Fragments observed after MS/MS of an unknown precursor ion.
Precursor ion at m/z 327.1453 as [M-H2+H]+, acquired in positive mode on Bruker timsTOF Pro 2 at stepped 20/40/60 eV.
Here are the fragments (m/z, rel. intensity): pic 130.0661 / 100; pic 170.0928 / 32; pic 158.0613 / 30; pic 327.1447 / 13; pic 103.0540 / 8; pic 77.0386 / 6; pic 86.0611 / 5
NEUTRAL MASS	328.1535
PRECURSOR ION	C17H19N4O3+
FRAGMENTS	158.0613 C10H8NO+; 130.0661 C9H8N+; 103.0540 C8H7+; 86.0611 C4H8NO+; 77.0386 C6H5+
DIAGNOSTIC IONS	77.0386 = phenyl
FORMULA	C17H20N4O3
RDBE	10
GROUPS	amide; lactam; benzene ring; pyrazole
SMILES	Cc1cc(C)n(CC(=O)NC(C)c2ccc3c(c2)NC(=O)CO3)n1
